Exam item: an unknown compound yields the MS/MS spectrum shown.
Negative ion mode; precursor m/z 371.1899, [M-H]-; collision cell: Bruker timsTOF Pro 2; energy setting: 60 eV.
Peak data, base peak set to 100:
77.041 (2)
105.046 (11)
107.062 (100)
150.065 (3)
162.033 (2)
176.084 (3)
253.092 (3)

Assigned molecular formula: C20H25FN4O2
Proposed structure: c1(N2CCC(O)CC2)ccc(F)cc1C(C)NC(=O)c1n[nH]c2c1CCC2
Name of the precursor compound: N-{1-[5-fluoro-2-(4-hydroxypiperidin-1-yl)phenyl]ethyl}-1H,4H,5H,6H-cyclopenta[c]pyrazole-3-carboxamide
